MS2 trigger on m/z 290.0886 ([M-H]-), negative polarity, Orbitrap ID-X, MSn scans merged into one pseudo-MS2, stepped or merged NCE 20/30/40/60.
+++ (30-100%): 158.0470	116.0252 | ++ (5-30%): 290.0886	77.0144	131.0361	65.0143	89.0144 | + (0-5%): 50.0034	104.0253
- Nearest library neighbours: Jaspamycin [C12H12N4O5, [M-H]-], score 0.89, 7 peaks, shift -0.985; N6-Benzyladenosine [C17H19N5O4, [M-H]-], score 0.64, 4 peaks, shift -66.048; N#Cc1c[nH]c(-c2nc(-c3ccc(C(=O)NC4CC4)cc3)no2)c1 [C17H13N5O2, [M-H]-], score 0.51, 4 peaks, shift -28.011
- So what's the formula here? C12H13N5O4
- Class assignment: Pyrrolopyrimidine nucleosides and nucleotides
- Biosynthetic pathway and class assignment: Carbohydrates > Nucleosides
- Molecular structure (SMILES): OC1C(O)C(CO)OC1n1cc(C#N)c2c(N)ncnc21
- Putative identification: Toyocamycin
